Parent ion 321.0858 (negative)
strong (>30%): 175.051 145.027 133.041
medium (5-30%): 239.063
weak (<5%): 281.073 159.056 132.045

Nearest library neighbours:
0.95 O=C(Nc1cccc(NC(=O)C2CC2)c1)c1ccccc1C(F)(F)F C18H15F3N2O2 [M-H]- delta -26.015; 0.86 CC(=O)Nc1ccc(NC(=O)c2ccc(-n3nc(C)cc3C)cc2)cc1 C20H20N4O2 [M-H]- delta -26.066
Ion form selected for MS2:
[M-H]-
Monoisotopic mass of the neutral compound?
322.0929
Best-fit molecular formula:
C16H13F3N2O2
Major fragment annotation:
239.063 C14H8FN2O-, 175.051 C9H7N2O2-, 145.027 C7H4F3-, 133.041 C7H5N2O-
Elucidated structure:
CC(=O)Nc1cccc(NC(=O)c2ccccc2C(F)(F)F)c1
Which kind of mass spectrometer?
Bruker timsTOF Pro 2
CE:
40 eV
Collision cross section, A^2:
172.1
